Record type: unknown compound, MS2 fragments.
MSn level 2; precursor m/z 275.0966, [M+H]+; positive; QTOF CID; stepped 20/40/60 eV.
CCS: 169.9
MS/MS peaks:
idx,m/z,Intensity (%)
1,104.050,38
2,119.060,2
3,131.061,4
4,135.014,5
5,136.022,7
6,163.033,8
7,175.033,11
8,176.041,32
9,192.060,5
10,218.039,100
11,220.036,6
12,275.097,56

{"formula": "C13H14N4OS", "smiles": "O=C(NCc1nc(-c2ccncc2)cs1)NC1CC1", "name": "3-cyclopropyl-1-{[4-(pyridin-4-yl)-1,3-thiazol-2-yl]methyl}urea"}
